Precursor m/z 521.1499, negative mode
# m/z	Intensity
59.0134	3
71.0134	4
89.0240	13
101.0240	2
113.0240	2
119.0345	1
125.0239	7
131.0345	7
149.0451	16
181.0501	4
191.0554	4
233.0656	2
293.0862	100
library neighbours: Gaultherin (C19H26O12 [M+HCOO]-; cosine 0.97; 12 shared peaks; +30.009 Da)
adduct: [M+HCOO]-
formula: C20H28O13
name: Primeverin
smiles: COC(=O)c1ccc(OC)cc1OC1OC(COC2OCC(O)C(O)C2O)C(O)C(O)C1O
instrument: Orbitrap ID-X
collision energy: NCE 15
